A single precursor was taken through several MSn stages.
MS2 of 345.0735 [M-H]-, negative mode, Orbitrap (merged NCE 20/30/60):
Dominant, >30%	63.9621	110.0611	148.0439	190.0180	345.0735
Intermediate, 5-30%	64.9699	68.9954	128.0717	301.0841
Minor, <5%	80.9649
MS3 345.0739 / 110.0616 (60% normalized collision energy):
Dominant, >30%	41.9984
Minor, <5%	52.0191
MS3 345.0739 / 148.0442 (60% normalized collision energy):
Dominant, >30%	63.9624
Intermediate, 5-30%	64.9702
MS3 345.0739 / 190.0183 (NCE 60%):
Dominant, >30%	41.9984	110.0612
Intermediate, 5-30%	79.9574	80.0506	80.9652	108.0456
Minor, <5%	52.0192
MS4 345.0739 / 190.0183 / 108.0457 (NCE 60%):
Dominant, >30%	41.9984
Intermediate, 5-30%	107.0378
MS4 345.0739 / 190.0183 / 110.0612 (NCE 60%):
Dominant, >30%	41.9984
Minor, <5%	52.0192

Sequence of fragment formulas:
C11H16F3N2O5S-, minus C5H8F3NO4S gives C6H8NO-
C11H16F3N2O5S-, minus C6H6F3NO3 gives C5H10NO2S-
C11H16F3N2O5S-, minus C5H8F3NO gives C6H8NO4S-, minus H2O3S gives C6H6NO-
C11H16F3N2O5S-, minus C5H8F3NO gives C6H8NO4S-, minus O3S gives C6H8NO-
Question: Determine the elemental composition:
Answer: C11H17F3N2O5S
Question: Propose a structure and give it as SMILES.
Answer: O=C(O)C1CCCN(S(=O)(=O)N2CCC(O)(C(F)(F)F)C2)C1
